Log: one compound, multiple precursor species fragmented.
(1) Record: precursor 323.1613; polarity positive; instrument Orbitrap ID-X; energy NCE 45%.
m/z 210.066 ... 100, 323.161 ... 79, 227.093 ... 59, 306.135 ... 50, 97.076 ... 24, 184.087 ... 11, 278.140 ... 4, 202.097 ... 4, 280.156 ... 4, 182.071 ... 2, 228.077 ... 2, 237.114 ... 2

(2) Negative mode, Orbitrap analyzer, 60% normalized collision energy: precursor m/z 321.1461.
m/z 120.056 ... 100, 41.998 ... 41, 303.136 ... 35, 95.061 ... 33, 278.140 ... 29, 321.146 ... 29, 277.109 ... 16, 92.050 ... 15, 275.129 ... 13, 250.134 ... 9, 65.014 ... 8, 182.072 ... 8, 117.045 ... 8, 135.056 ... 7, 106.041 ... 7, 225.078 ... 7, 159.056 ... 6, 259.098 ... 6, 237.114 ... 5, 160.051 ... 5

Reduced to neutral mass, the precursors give 322.1540 from 323.1613 as [M+H]+, 322.1534 from 321.1461 as [M-H]-.
1. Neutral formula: C17H18N6O
2. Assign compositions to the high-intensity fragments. from the [M+H]+ precursor, 306.135 C17H16N5O+; 227.093 C12H11N4O+; 210.066 C12H8N3O+; 184.087 C11H10N3+; 97.076 C5H9N2+
3. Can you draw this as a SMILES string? Cc1cc(Nc2ccc(C(N)=O)cc2)nc(-n2nc(C)cc2C)n1
